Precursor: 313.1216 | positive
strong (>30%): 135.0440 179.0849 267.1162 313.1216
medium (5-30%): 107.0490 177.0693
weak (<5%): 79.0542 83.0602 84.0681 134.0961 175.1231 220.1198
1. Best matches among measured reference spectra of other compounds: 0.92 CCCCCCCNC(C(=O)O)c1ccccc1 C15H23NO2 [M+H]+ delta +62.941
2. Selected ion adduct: [M+H]+
3. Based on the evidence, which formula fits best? C14H20N2O4S
4. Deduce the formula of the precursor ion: C14H21N2O4S+
5. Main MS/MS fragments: 267.1162 C13H19N2O2S+, 179.0849 C6H15N2O2S+, 135.0440 C8H7O2+
6. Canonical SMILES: CCS(=O)(=O)N1CCN(C(C(=O)O)c2ccccc2)CC1
7. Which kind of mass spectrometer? Orbitrap ID-X
8. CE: NCE 20
